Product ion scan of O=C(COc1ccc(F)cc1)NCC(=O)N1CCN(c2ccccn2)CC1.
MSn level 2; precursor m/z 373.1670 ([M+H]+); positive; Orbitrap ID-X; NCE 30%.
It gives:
# ProductMz, int
42.034, 20
121.076, 245
164.118, 999
182.061, 135
210.056, 25
373.167, 169
